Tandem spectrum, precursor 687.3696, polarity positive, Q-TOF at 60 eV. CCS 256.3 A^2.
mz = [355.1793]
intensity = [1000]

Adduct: [2M+Na]+
Formula: C19H25FN2O2
Fragments: 355.1793 C19H25FN2NaO2+
